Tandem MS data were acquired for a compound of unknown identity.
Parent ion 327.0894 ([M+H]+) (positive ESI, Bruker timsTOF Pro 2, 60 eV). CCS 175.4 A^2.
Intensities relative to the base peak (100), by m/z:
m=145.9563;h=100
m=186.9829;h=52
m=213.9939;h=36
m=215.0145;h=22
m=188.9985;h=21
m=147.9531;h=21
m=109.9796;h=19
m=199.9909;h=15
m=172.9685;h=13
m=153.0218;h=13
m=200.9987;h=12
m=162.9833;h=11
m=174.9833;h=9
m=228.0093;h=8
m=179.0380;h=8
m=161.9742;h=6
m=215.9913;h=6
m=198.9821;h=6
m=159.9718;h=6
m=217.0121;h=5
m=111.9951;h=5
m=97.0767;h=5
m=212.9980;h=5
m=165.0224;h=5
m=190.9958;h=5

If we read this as [M+H]+, the neutral should be 327.0894 - 1.0073 = 326.0821 Da.
My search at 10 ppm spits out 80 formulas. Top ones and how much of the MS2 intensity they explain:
C9H17ClFN6O2P -0.6 ppm, 83%
C10H19ClN4O4S +1.7 ppm, 77%
C13H16Cl2N6 +2.4 ppm, 91%
C14H16FN2O4P -3.2 ppm, 70%
C10H12FN8O2P +5.0 ppm, 64%
Record: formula C13H16Cl2N6; mass accuracy +2.4 ppm; RDBE 8; chosen by fragment support.
Taking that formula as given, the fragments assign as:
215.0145 C9H9Cl2N2+, loss of C4H8N4
213.9939 C8H6Cl2N3+, loss of C5H11N3
188.9985 C7H7Cl2N2+, loss of C6H10N4
186.9829 C7H5Cl2N2+, loss of C6H12N4
145.9563 C5H2Cl2N+, loss of C8H15N5
Give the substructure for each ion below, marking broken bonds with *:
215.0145 *CCN(CC*)c1ncc(Cl)cc1Cl
145.9563 *c1ncc(Cl)cc1Cl
Hence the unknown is Clc1cnc(N2CCN(CCn3cncn3)CC2)c(Cl)c1, corresponding to C13H16Cl2N6.
